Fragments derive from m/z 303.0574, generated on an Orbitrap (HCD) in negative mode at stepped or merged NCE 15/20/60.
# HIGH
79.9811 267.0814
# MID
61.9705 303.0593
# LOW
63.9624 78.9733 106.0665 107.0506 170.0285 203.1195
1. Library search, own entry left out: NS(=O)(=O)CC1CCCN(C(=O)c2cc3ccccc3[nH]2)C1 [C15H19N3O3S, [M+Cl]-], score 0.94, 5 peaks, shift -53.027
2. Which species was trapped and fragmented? [M+Cl]-
3. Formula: C12H16N2O3S
4. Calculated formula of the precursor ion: C12H16ClN2O3S-
5. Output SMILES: Cc1ccc(S(N)(=O)=O)c(C(=O)NCC2CC2)c1
